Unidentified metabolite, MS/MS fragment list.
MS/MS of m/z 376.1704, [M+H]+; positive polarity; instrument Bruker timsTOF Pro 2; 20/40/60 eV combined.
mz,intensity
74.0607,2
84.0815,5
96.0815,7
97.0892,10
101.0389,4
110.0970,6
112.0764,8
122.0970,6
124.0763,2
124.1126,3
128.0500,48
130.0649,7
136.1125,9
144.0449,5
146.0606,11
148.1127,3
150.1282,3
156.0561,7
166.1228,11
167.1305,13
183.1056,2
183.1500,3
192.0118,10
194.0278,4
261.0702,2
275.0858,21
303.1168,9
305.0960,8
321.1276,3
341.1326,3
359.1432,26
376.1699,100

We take [M+H]+, so the intact neutral weighs 376.1704 - 1.0073 = 375.1631 Da.
Got 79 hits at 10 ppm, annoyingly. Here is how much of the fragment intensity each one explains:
C27H21NO +2.2 ppm, 90%
C17H19F2N7O +3.2 ppm, 92%
C19H25N3O3S +3.9 ppm, 100%
We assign C19H25N3O3S, which fits the MS/MS peaks best (+3.9 ppm; RDBE = 9).
Proposed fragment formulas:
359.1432 C19H23N2O3S+, loss of ammonia (H3N)
275.0858 C14H15N2O2S+, loss of C5H11NO
192.0118 C9H6NO2S+, loss of C10H20N2O
167.1305 C10H17NO+, loss of C9H9N2O2S
166.1228 C10H16NO+, loss of C9H10N2O2S
128.0500 C9H6N+, loss of C10H20N2O3S
97.0892 C6H11N+, loss of C13H15N2O3S
Structural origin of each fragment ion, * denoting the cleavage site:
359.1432 *C1CCOC(C2CCCCN2S(=O)(=O)c2cccc3cnccc23)C1
275.0858 *C1CCCCN1S(=O)(=O)c1cccc2cnccc12
192.0118 *S(=O)(=O)c1cccc2cnccc12
167.1305 *C1CCOC(C2CCCCN2*)C1
Output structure NC1CCOC(C2CCCCN2S(=O)(=O)c2cccc3cnccc23)C1, formula C19H25N3O3S.
